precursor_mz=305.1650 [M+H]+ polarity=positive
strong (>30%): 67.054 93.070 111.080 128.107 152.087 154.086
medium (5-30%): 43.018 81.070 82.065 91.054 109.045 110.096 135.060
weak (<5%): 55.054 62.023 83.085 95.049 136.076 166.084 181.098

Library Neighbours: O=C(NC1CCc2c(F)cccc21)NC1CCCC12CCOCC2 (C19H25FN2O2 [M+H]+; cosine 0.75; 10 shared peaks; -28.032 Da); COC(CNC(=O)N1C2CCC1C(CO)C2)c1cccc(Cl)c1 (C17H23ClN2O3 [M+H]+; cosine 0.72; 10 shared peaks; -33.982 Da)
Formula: C17H21FN2O2
Precursor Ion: C17H22FN2O2+
Fragments: 154.086 C8H12NO2+; 152.087 C9H11FN+; 135.060 C9H8F+; 128.107 C7H14NO+; 111.080 C7H11O+; 93.070 C7H9+; 82.065 C5H8N+; 67.054 C5H7+
Diagnostic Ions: 109.045 = fluorobenzyl, 91.054 = benzyl/tropylium
Smiles: C1(CO)CC2CCC1N2C(=O)NC1CC1c1cccc(F)c1
Instrument: Orbitrap ID-X
Collision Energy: NCE 30%
